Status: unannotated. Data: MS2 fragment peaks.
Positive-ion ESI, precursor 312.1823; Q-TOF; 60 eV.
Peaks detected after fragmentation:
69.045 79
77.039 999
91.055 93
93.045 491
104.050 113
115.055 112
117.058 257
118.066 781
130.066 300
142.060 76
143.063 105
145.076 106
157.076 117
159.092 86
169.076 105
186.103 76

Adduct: [M+H]+
Neutral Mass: 311.1746
Fragments: 186.103 C11H12N3+, 169.076 C11H9N2+, 159.092 C10H11N2+, 157.076 C10H9N2+, 145.076 C9H9N2+, 93.045 C5H5N2+, 77.039 C6H5+, 69.045 C3H5N2+
Formula: C17H21N5O
Rdbe: 10
Smiles: c1(-n2ncc(NCc3nc(CCCC)no3)c2C)ccccc1
